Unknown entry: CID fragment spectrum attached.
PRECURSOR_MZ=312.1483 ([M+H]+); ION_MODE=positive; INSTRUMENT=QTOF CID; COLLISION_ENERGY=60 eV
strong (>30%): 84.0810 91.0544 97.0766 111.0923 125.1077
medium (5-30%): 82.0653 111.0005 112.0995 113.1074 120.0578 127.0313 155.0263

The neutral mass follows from [M+H]+ as 312.1483 - 1.0073 = 311.1410 Da.
30 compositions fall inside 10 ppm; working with C15H22ClN3O2 (+3.1 ppm; RDBE 6).
Identify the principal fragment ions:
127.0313 C7H8Cl+, loss of C8H15N3O2
125.1077 C7H13N2+, loss of C8H10ClNO2
113.1074 C6H13N2+, loss of C9H10ClNO2
111.0923 C6H11N2+, loss of C9H12ClNO2
111.0005 C6H4Cl+, loss of C9H19N3O2
97.0766 C5H9N2+, loss of C10H14ClNO2
91.0544 C7H7+, loss of C8H16ClN3O2
84.0810 C5H10N+, loss of C10H13ClN2O2
82.0653 C5H8N+, loss of C10H15ClN2O2
Annotated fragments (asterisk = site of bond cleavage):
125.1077 *CN1CCN(C(*)C)CC1
111.0005 *c1ccc(Cl)cc1
97.0766 *CN1CCN(*)CC1
Annotation: C(N)(=O)C(C)N1CCN(CCOc2ccc(Cl)cc2)CC1, C15H22ClN3O2
